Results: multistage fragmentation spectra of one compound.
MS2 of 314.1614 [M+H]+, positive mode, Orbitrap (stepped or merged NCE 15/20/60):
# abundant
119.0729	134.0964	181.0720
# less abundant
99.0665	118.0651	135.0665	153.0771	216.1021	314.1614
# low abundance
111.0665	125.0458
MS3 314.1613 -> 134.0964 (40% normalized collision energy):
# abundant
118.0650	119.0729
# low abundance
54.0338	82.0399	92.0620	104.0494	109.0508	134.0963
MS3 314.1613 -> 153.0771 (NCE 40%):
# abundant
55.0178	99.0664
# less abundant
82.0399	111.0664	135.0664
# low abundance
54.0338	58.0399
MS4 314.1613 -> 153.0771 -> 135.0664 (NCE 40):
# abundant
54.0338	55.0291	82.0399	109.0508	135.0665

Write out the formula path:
C16H20N5O2+ -(C7H8N4O2)-> C9H12N+
C16H20N5O2+ -(C10H11NO)-> C6H9N4O+ -(H2O)-> C6H7N4+
Based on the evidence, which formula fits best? C16H19N5O2
Translate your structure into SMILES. CCc1ccccc1N1CC(C(=O)Nc2n[nH]c(C)n2)CC1=O
